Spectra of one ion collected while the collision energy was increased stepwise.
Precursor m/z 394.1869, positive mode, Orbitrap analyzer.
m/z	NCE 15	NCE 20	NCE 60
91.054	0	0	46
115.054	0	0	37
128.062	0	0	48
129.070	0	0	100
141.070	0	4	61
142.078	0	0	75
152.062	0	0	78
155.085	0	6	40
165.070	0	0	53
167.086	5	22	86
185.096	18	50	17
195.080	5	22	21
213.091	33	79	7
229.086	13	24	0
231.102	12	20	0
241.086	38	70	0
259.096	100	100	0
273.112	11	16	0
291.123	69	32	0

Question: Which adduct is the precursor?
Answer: [M+NH4]+
Question: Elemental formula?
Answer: C20H24O7
Question: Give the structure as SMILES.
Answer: C=C(C)C(=O)OC1C(C=O)=CCCC(CO)=CC2OC(=O)C(=C)C2C1OC
